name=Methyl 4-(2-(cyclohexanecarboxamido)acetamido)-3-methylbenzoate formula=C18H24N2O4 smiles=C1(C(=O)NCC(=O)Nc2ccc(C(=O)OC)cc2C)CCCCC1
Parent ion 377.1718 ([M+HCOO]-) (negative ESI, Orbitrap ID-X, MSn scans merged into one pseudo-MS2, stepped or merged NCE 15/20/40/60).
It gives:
m/z (Th)	Relative [%]
41.998	3
105.058	18
126.092	5
149.047	41
164.071	100
166.087	26
203.081	5
221.092	36
331.165	88
